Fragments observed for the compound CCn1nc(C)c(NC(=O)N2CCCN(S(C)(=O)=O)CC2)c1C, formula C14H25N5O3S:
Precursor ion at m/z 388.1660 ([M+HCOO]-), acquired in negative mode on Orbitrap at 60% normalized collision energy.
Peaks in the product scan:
peaks <- data.frame(productMz = c(44.998, 63.962, 70.066, 78.985, 93.034, 93.996, 94.038, 105.996, 120.012, 177.070),
  height = c(100.0, 16.7, 12.8, 67.1, 5.1, 22.5, 2.1, 2.4, 20.0, 21.0),
  label = c(NA, "O2S-", "C4H8N-", "CH3O2S-", "C6H5O-", "CH4NO2S-", NA, "C2H4NO2S-", "C3H6NO2S-", "C6H13N2O2S-"))
